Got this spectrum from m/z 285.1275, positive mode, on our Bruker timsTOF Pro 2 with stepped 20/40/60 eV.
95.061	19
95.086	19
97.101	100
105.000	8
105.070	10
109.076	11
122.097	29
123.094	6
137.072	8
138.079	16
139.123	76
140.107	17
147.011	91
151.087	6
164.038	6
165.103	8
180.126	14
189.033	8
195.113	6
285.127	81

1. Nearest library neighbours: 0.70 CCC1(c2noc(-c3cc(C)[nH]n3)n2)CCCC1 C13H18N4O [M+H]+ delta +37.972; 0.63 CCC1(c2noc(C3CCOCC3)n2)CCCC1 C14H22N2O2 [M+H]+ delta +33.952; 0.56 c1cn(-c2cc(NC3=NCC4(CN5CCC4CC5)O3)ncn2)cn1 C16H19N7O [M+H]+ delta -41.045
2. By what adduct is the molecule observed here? [M+H]+
3. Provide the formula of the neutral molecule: C13H20N2O3S
4. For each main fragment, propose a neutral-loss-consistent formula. 139.123 C8H15N2+; 97.101 C7H13+; 95.086 C7H11+
5. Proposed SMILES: CC1CCCC(c2noc(CS(=O)(=O)C3CC3)n2)C1
